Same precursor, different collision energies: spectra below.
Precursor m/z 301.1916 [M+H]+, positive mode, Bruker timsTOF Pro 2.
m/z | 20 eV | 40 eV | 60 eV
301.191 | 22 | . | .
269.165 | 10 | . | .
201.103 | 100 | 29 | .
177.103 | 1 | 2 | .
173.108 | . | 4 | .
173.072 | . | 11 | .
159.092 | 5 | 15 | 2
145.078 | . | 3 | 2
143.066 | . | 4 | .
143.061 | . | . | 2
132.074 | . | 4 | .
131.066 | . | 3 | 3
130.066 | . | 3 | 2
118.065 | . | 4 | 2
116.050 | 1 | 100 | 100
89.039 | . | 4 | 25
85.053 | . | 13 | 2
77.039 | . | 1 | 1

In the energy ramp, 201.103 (C12H13N2O+) starts as the base peak and 116.050 (C8H6N+) ends as it.
{"formula": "C18H24N2O2", "smiles": "c1(CN2CCOCC2C2CCCC2OC)ccccc1C#N", "name": "2-{[3-(2-methoxycyclopentyl)morpholin-4-yl]methyl}benzonitrile"}
